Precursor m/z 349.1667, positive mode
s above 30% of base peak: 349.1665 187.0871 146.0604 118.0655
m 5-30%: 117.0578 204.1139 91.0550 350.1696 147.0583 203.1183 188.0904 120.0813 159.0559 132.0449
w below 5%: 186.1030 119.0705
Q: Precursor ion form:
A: [M+H]+
Q: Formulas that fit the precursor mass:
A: C20H20N4O2 (+2.3 ppm), C17H21F5N2 (-8.8 ppm), C10H24N10S2 (-9.4 ppm); 61 CHNOPSFCl formulas within 10 ppm
Q: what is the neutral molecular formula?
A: C20H20N4O2
Q: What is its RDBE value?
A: 13
Q: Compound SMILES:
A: CC(Cn1ncc2ccccc2c1=O)NC(=O)C1CC1c1ccncc1
Q: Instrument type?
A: Bruker timsTOF Pro 2
Q: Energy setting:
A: stepped 20/40/60 eV
Q: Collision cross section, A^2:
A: 189.2
